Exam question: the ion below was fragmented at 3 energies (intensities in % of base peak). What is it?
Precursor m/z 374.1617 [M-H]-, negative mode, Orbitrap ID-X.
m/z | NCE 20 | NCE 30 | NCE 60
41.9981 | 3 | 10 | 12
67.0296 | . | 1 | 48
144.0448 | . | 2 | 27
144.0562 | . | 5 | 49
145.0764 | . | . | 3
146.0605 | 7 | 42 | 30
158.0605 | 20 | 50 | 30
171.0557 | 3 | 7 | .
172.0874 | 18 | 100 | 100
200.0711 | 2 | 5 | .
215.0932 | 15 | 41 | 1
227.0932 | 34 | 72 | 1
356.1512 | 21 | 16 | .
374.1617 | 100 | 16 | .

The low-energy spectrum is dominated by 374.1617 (C21H20N5O2-), the high-energy spectrum by 172.0874 (C10H10N3-).
- Top-ranked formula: C21H21N5O2
- Structure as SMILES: c1cc(-n2ccnc2)ncc1CNC(=O)CCC1Cc2ccccc2NC1=O
